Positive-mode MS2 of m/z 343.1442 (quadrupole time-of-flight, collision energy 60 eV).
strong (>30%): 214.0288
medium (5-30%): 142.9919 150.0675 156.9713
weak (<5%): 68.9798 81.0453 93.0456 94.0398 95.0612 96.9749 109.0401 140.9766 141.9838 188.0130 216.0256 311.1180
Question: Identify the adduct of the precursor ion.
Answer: [M+H]+
Question: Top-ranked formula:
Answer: C14H22N4O4S
Question: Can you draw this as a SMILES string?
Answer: COCC1CCCCN1C(=O)c1cc2n(n1)CCN(C)S2(=O)=O
